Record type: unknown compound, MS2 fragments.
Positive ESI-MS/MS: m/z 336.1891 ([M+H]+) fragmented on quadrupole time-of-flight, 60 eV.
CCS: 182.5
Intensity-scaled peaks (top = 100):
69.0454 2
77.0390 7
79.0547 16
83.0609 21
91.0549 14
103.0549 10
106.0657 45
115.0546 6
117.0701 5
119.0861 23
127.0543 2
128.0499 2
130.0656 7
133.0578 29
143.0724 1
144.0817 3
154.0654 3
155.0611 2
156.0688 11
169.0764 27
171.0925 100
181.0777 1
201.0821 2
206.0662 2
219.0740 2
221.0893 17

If [M+H]+ is correct, the neutral compound is 336.1891 - 1.0073 = 335.1818 Da.
formula_candidates=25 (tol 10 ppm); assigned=C18H23F2N3O; error=+2.7 ppm; rdbe=8
Explaining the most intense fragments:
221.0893 C12H11F2N2+, loss of C6H13NO
169.0764 C11H9N2+, loss of C7H15F2NO
133.0578 C5H7F2N2+, loss of C13H17NO
130.0656 C9H8N+, loss of C9H16F2N2O
83.0609 C4H7N2+, loss of C14H17F2NO
79.0547 C6H7+, loss of C12H17F2N3O
77.0390 C6H5+, loss of C12H19F2N3O; phenyl
Likely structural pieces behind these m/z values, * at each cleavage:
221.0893 *C(Cc1nccn1C(F)F)c1ccccc1
169.0764 *C(Cc1nccn1*)c1ccccc1
133.0578 *Cc1nccn1C(F)F
83.0609 *Cc1nccn1*
Answer: C18H23F2N3O, c1ccccc1C(Cc1nccn1C(F)F)NC(=O)CC(C)(C)C
